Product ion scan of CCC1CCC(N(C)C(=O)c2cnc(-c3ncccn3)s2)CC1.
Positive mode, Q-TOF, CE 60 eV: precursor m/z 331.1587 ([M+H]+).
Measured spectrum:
79.029 : 4 <C4H3N2+>
93.045 : 8
106.041 : 5
120.057 : 28
123.002 : 5 <C5H3N2S+>
137.018 : 15 <C6H5N2S+>
162.013 : 7 <C7H4N3S+>
164.029 : 100 <C7H6N3S+>
190.044 : 2
221.050 : 2 <C9H9N4OS+>
Collision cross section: 183.1
